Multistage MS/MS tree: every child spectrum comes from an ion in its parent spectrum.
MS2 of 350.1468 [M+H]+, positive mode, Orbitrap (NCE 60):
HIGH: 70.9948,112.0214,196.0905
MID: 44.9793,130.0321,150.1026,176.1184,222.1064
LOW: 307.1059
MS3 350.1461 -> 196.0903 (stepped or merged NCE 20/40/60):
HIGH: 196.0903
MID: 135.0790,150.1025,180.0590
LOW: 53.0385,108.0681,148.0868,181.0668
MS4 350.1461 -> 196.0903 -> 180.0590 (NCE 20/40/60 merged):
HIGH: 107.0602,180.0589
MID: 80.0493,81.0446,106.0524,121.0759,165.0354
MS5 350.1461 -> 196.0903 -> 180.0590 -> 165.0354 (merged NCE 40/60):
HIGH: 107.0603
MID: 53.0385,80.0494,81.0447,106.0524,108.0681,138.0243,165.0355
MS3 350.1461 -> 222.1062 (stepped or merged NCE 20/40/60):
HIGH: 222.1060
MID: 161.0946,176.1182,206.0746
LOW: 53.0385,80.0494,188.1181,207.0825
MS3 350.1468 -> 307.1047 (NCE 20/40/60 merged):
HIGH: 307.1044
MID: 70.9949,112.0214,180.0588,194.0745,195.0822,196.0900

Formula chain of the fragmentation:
C16H24N5S2+ -(C7H10N2S)-> C9H14N3S+ -(CH4)-> C8H10N3S+ -(CH3)-> C7H7N3S+
C16H24N5S2+ -(C5H8N2S)-> C11H16N3S+
C16H24N5S2+ -(C2H5N)-> C14H19N4S2+
1. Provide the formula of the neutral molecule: C16H23N5S2
2. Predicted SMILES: CCc1cc(N2CCN(Cc3csc(C)n3)CC2)nc(SC)n1
